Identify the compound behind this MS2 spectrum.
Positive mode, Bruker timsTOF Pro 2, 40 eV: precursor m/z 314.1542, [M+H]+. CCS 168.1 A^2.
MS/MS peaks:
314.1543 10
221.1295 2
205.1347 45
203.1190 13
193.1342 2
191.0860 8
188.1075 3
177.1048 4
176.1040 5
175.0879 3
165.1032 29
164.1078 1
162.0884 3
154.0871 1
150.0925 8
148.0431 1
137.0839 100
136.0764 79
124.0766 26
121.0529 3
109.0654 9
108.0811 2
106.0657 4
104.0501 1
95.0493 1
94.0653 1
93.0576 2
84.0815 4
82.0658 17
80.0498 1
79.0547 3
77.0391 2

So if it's [M+H]+, the molecule itself is 314.1542 - 1.0073 = 313.1469 Da.
formula_candidates=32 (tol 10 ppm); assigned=C14H23N3O3S; error=+2.9 ppm; rdbe=5
Fragment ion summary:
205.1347 C12H17N2O+, loss of C2H7NO2S
203.1190 C12H15N2O+, loss of C2H9NO2S
165.1032 C9H13N2O+, loss of C5H11NO2S
137.0839 C8H11NO+, loss of C6H13N2O2S
136.0764 C8H10NO+, loss of C6H14N2O2S
124.0766 C7H10NO+, loss of C7H14N2O2S
82.0658 C5H8N+, loss of C9H16N2O3S
Cleavage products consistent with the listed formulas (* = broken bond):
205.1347 *C1CCN(Cc2cc(OC)cc(C)n2)C1
203.1190 *C1CCN(Cc2cc(OC)cc(C)n2)C1
137.0839 *Cc1cc(OC)cc(C)n1
136.0764 *Cc1cc(OC)cc(C)n1
The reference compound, CCNS(=O)(=O)C1CCN(Cc2cc(OC)cc(C)n2)C1, has the formula C14H23N3O3S.
